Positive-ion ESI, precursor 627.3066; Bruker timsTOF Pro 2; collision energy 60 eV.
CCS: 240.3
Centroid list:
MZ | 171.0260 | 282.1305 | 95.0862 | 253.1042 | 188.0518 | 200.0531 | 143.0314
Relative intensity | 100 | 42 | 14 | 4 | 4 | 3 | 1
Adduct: [2M+H]+
Formula: C16H21F2NO3
Fragments: 282.1305 C15H18F2NO2+, 188.0518 C8H8F2NO2+, 95.0862 C7H11+
Groups: amide; methoxy; benzene ring
Smiles: C1CN(C(=O)c2cccc(OC(F)F)c2)CCC(C)(OC)C1
Name: 1-[3-(difluoromethoxy)benzoyl]-4-methoxy-4-methylazepane
